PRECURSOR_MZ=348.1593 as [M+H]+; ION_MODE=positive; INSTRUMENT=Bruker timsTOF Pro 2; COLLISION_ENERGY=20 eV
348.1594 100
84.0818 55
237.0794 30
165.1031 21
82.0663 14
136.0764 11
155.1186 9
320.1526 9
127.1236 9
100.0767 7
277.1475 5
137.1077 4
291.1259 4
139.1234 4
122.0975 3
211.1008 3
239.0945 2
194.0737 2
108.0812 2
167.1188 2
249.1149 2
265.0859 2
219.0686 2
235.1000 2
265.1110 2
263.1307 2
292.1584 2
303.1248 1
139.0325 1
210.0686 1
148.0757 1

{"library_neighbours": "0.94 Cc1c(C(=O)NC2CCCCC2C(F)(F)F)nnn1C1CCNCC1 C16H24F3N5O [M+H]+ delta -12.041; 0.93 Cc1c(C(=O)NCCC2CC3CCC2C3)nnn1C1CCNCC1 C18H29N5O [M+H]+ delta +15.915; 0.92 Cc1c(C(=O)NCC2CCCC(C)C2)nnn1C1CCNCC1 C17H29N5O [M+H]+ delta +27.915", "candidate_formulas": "C17H22ClN5O (+2.1 ppm), C12H27F2N3O2S2 (+2.2 ppm), C19H22FNO4 (-3.6 ppm), C12H24F3N3O3S (+8.6 ppm); 59 CHNOPSFCl formulas within 10 ppm", "formula": "C17H22ClN5O", "smiles": "Cc1c(C(=O)NCCc2cccc(Cl)c2)nnn1C1CCNCC1"}
